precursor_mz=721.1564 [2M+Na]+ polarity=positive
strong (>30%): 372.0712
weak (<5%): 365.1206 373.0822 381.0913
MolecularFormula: C12H14F3N5O2S
Molecular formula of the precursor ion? C24H28F6N10NaO4S2+
Assigned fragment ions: 372.0712 C12H14F3N5NaO2S+
Which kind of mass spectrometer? Bruker timsTOF Pro 2
CE: stepped 20/40/60 eV
CCS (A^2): 246.2
